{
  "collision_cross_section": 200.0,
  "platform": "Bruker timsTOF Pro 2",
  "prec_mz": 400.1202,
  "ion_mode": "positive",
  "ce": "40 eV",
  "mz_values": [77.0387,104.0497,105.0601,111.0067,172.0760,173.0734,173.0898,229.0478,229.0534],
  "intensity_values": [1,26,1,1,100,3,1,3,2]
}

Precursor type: [M+Na]+
Calc. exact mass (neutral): 377.1310
Suggest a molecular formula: C20H19N5OS
Which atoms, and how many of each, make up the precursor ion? C20H19N5NaOS+
Main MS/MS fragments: 172.0760 C11H10NO+
Annotated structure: Cc1oc(-c2ccccc2)nc1CSc1nnc(-c2ccncc2)n1CC
What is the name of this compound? 4-(4-ethyl-5-{[(5-methyl-2-phenyl-1,3-oxazol-4-yl)methyl]sulfanyl}-4H-1,2,4-triazol-3-yl)pyridine
